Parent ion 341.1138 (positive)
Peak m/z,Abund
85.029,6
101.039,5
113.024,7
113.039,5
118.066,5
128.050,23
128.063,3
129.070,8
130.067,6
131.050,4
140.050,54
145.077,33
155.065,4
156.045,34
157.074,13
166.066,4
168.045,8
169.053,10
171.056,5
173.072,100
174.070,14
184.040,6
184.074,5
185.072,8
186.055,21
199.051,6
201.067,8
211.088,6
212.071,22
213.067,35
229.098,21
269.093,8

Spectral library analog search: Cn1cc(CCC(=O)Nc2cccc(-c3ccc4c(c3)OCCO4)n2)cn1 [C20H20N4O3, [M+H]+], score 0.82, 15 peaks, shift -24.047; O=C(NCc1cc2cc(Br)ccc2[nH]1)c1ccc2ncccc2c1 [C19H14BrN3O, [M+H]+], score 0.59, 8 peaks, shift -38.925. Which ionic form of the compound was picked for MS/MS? [M+H]+. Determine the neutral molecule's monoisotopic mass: 340.1059. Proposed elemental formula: C18H16N2O5. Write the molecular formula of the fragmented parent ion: C18H17N2O5+. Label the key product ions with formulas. 229.098 C13H13N2O2+; 213.067 C12H9N2O2+; 212.071 C13H10NO2+; 186.055 C11H8NO2+; 173.072 C10H9N2O+; 156.045 C10H6NO+; 145.077 C9H9N2+; 140.050 C10H6N+. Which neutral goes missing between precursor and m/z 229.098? C5H4O3. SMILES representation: O=C(O)C1CC1C(=O)Nc1cccc(-c2ccc3c(c2)OCCO3)n1. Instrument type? Bruker timsTOF Pro 2. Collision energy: 60 eV. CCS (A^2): 186.3.
